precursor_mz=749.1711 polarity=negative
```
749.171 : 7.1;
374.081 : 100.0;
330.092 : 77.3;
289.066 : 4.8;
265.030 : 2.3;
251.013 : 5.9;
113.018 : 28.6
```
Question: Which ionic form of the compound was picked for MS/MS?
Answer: [2M-H]-
Question: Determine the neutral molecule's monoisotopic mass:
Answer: 375.0889
Question: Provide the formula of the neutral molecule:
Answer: C17H17N3O5S
Question: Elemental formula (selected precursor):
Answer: C34H33N6O10S2-
Question: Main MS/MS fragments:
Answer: 374.081 C17H16N3O5S-; 330.092 C16H16N3O3S-; 113.018 C4H5N2S-
Question: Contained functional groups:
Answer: carboxylic acid; amide; lactam; methoxy; benzene ring; thiazole
Question: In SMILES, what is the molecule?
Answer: COc1ccccc1N1CC(C(=O)NCc2nc(C(=O)O)cs2)CC1=O
Question: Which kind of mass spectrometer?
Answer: Bruker timsTOF Pro 2
Question: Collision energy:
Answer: 20/40/60 eV combined
Question: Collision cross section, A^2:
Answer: 259.9
